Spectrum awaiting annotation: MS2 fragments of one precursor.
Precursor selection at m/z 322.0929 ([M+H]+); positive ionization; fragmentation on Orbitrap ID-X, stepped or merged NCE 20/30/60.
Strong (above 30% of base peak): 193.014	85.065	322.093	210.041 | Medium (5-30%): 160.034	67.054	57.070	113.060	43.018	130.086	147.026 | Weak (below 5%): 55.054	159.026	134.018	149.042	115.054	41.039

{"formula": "C16H19NO2S2", "smiles": "O=C(NCCc1ccc(-c2ccsc2)s1)C1CCOCC1"}
